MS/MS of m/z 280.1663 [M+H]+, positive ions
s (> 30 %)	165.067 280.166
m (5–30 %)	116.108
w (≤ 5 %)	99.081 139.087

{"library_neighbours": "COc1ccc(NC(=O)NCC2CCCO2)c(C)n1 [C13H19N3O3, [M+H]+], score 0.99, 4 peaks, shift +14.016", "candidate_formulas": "C14H21N3O3 (+2.6 ppm), C13H26ClNO3 (-3.9 ppm), C9H22ClN7O (+5.7 ppm), C12H18FN7 (-6.3 ppm), C11H25N3O3S (-9.5 ppm); 11 CHNOPSFCl formulas within 10 ppm", "formula": "C14H21N3O3", "groups": "urea; pyridine", "smiles": "Cc1cc(=O)n(C)cc1NC(=O)NC(C)C1CCCO1", "instrument": "Bruker timsTOF Pro 2", "collision_energy": "20 eV", "ccs": "166.4"}
